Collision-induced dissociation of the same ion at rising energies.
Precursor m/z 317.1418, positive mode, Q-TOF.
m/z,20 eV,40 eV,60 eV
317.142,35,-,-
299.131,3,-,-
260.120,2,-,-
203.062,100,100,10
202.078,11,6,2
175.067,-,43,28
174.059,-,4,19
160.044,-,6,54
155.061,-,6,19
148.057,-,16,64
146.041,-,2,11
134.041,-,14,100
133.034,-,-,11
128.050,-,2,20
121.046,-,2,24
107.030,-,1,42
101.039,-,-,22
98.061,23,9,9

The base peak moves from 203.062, C11H8FN2O+, at the lowest energy to 134.041, C8H5FN+, at the highest.
ADDUCT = [M+H]+
FORMULA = C16H17FN4O2
NAME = 2-fluoro-5-(1-methyl-1H-pyrazol-4-yl)-N-(3-methyl-2-oxopyrrolidin-3-yl)benzamide
SMILES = Cn1cc(-c2ccc(F)c(C(=O)NC3(C)CCNC3=O)c2)cn1
